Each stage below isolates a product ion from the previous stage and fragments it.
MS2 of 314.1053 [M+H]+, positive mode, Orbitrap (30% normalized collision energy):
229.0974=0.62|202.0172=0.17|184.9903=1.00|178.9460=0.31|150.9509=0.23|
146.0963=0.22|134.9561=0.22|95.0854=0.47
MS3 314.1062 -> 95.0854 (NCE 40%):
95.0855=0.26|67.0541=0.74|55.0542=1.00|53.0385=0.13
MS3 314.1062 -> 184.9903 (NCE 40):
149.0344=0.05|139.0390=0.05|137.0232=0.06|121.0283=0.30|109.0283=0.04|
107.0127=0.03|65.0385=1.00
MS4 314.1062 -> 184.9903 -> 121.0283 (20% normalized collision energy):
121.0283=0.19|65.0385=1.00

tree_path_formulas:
C14H20NO5S+ -(C7H9NO5S)-> C7H11+
C14H20NO5S+ -(C7H15NO)-> C7H5O4S+ -(O2S)-> C7H5O2+
{"formula": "C14H19NO5S", "smiles": "CC(C)C(C)CC(=O)NS(=O)(=O)c1ccc2c(c1)OCO2"}
